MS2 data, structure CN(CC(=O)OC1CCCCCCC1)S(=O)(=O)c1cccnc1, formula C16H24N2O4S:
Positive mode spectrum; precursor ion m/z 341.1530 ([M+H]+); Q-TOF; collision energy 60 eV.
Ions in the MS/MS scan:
68.049[0.05] = C4H6N+
70.065[0.02] = C4H8N+
78.034[0.21] = C5H4N+
79.042[1.00] = C5H5N+
80.049[0.25] = C5H6N+
95.036[0.06] = C5H5NO+
96.045[0.14] = C5H6NO+
107.061[0.03]
141.996[0.02] = C5H4NO2S+
144.012[0.08] = C5H6NO2S+
160.007[0.03] = C5H6NO3S+
